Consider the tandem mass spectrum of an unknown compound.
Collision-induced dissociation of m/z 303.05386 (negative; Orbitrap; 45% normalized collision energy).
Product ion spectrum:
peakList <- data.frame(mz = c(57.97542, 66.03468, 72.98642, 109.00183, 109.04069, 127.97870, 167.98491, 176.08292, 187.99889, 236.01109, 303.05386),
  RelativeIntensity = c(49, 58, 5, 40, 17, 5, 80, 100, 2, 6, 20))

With [M-H]- as the ion type, we get M = 303.05386 + 1.0073 = 304.0611.
The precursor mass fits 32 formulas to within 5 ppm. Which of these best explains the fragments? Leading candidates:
C10H14Cl2N6O +1.7 ppm, 74%
C11H11F3N4OS +1.9 ppm, 100%
C8H12F4N4O2S -1.9 ppm, 72%
C9H14ClN6O2P +2.3 ppm, 73%
We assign C11H11F3N4OS, which fits the MS/MS peaks best (+1.9 ppm; RDBE = 7).
Working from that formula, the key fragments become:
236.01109 C7H5F3N3OS-, loss of C4H5N
167.98491 C3HF3N3S-, loss of C8H9NO
66.03468 C4H4N-, loss of C7H6F3N3OS
Substructures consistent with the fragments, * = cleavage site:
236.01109 *CCCC(=O)Nc1nnc(C(F)(F)F)s1
167.98491 *Nc1nnc(C(F)(F)F)s1
66.03468 *n1cccc1
Assigned: 4-(1H-pyrrol-1-yl)-N-[5-(trifluoromethyl)-1,3,4-thiadiazol-2-yl]butanamide / C11H11F3N4OS / c1(C(F)(F)F)nnc(NC(=O)CCCn2cccc2)s1
